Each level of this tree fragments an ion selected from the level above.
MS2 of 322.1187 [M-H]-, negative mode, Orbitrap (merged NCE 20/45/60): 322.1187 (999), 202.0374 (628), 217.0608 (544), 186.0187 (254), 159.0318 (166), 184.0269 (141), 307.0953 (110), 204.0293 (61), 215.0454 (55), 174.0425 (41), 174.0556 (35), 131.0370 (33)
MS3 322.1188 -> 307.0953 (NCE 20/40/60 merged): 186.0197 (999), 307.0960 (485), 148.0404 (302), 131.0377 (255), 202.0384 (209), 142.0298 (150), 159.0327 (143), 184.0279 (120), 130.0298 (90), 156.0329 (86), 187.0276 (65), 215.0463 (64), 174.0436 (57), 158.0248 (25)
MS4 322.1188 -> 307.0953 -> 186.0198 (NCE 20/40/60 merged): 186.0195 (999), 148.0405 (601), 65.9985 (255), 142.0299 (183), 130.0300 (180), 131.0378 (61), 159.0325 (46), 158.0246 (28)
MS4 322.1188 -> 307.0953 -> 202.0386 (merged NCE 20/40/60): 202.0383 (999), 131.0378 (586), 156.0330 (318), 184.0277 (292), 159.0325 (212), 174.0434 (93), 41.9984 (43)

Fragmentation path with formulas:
C18H16N3O3- -(CH3)-> C17H13N3O3- -(C7H9N2)-> C10H4NO3-
C18H16N3O3- -(CH3)-> C17H13N3O3- -(C7H7N)-> C10H6N2O3-
What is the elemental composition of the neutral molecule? C18H17N3O3. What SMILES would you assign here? COc1ccc2c(=O)c(C(=O)NCCc3ccccn3)c[nH]c2c1.
